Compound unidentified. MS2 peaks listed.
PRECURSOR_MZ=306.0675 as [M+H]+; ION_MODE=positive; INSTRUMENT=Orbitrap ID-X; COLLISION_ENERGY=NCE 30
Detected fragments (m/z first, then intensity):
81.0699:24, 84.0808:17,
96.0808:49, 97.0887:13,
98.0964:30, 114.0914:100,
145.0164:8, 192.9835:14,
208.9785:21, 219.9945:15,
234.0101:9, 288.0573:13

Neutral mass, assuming [M+H]+: 306.0675 - 1.0073 = 305.0602 Da.
Mass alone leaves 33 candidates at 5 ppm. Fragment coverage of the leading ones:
C11H16ClN3O3S +0.4 ppm, 100%
C10H16N3O4PS +1.0 ppm, 100%
C18H12NO2P -1.1 ppm, 97%
Although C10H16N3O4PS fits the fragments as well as C11H16ClN3O3S does, the formula is C11H16ClN3O3S (+0.4 ppm, RDBE 5).
Going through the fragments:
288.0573 C11H15ClN3O2S+, loss of water (H2O)
219.9945 C6H7ClN3O2S+, loss of C5H10O
192.9835 C5H6ClN2O2S+, loss of C6H11NO
114.0914 C6H12NO+, loss of C5H5ClN2O2S
98.0964 C6H12N+, loss of C5H5ClN2O3S
97.0887 C6H11N+, loss of C5H6ClN2O3S
96.0808 C6H10N+, loss of C5H7ClN2O3S
84.0808 C5H10N+, loss of C6H7ClN2O3S
81.0699 C6H9+, loss of C5H8ClN3O3S
Fragment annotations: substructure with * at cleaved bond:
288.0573 *C1CCCN(S(=O)(=O)c2cc(Cl)cnc2N)CC1
192.9835 *S(=O)(=O)c1cc(Cl)cnc1N
114.0914 *N1CCCC(O)CC1
98.0964 *C1CCCN(*)CC1
Final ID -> N1(S(=O)(=O)c2cc(Cl)cnc2N)CCCC(O)CC1 | C11H16ClN3O3S
